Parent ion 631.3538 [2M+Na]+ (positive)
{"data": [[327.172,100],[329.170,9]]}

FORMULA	C14H28N2O3S
INSTRUMENT	Bruker timsTOF Pro 2
COLLISION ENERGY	stepped 20/40/60 eV
CCS	252.9
